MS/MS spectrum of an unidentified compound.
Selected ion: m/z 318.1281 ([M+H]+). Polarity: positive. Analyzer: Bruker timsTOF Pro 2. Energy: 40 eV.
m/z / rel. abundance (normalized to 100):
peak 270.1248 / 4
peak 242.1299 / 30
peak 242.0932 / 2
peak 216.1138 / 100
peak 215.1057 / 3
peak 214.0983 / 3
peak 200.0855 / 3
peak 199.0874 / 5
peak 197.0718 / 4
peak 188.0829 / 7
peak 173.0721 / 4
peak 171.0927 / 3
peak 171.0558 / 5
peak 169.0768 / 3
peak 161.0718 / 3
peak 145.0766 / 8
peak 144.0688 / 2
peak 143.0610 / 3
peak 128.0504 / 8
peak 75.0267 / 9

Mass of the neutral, [M+H]+ basis: 318.1281 - 1.0073 = 317.1208 Da
Taking C16H19N3O2S from the 49 candidates at 10 ppm (+3.2 ppm error, RDBE 9).
Fragment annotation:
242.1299 C14H16N3O+, loss of C2H4OS
216.1138 C12H14N3O+, loss of C4H6OS
199.0874 C12H11N2O+, loss of C4H9NOS
188.0829 C10H10N3O+, loss of C6H10OS
145.0766 C9H9N2+, loss of C7H11NO2S
128.0504 C9H6N+, loss of C7H14N2O2S
75.0267 C3H7S+, loss of C13H13N3O2
Fragment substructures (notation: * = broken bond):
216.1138 *Nc1cc(C(=O)NCC)c2ccccc2n1
199.0874 *c1cc(C(=O)NCC)c2ccccc2n1
188.0829 *NC(=O)c1cc(N*)nc2ccccc12
145.0766 *Nc1cc(*)c2ccccc2n1
Answer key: N-ethyl-2-[2-(methylsulfanyl)propanamido]quinoline-4-carboxamide (C16H19N3O2S); SMILES CCNC(=O)c1cc(NC(=O)C(C)SC)nc2ccccc12
